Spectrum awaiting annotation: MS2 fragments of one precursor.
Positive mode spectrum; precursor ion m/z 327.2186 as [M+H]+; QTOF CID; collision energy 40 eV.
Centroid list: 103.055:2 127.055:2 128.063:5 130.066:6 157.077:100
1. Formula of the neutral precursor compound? C19H26N4O
2. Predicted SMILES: CC1C(N2CCOCC2)CCN1Cc1ccc(-n2cccn2)cc1
